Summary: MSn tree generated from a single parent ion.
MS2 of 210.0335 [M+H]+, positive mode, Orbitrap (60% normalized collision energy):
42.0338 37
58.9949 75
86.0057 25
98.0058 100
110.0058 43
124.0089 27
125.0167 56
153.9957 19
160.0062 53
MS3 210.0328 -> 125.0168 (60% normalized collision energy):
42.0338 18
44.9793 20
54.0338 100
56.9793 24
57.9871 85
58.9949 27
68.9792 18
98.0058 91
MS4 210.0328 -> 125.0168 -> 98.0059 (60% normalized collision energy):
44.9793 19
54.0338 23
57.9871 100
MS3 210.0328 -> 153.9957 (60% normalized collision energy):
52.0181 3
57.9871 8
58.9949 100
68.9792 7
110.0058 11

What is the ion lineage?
C8H8N3O2S+ -(C2H4N2)-> C6H4NO2S+
Formula	C8H7N3O2S
Smiles	Cn1cc(-c2ncc(C(=O)O)s2)cn1
